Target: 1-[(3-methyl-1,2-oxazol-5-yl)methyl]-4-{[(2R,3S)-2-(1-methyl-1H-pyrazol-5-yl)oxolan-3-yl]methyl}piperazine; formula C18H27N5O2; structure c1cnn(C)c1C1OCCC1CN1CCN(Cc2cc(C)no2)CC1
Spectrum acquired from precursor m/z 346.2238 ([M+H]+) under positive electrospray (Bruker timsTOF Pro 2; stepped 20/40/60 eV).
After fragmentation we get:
70.065 8
82.065 5
96.044 14
97.076 9
98.084 14
109.076 4
110.060 5
111.092 13
151.087 18
153.139 5
194.129 100
346.225 47
